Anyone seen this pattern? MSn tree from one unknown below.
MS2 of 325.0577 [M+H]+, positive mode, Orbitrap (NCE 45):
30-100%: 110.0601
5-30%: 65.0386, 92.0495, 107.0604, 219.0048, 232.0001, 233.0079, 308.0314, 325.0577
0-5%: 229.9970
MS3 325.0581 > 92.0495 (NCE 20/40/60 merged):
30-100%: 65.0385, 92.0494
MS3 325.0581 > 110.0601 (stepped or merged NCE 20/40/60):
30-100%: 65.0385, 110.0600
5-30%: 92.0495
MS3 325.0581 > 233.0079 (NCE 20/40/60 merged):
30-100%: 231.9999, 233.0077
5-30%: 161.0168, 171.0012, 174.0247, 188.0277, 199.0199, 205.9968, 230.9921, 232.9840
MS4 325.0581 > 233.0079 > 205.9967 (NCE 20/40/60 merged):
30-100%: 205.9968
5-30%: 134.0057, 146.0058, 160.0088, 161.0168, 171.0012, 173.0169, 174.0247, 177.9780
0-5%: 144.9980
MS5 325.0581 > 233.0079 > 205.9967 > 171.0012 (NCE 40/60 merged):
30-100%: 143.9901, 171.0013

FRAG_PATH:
C16H13N4S2+ -(C10H7N3S2)-> C6H6N+
C16H13N4S2+ -(C6H6N)-> C10H7N3S2+ -(CHN)-> C9H6N2S2+ -(H3S)-> C9H3N2S+
Question: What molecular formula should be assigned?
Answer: C16H12N4S2
Question: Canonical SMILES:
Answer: c1ccc(CNc2ncnc3scc(-c4cccs4)c23)nc1
